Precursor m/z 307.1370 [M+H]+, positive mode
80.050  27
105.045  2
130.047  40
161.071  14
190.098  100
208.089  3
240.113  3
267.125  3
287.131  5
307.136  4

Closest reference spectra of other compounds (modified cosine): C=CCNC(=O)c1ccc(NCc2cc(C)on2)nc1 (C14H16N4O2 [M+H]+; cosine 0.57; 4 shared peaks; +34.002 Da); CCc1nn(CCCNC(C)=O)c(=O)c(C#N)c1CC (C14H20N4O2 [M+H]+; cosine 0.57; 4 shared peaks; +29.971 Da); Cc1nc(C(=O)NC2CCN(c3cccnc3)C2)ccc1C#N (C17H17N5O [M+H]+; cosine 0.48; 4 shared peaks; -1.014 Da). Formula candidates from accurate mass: C15H16F2N4O (+1.7 ppm), C15H24F2S2 (+3.2 ppm), C13H21F2N2O2P (-3.7 ppm), C7H20F2N6O3S (+3.8 ppm), C10H19FN6O2S (+7.5 ppm); 34 CHNOPSFCl formulas within 10 ppm. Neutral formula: C15H16F2N4O. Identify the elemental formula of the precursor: C15H17F2N4O+. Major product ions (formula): 287.131 C15H16FN4O+; 240.113 C14H14N3O+; 190.098 C10H12N3O+; 161.071 C9H9N2O+; 130.047 C6H6F2N+; 80.050 C5H6N+. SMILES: O=C1CCCN1c1ccc(NCc2cccn2C(F)F)nc1. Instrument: Bruker timsTOF Pro 2. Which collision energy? 20/40/60 eV combined. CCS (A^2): 168.0.
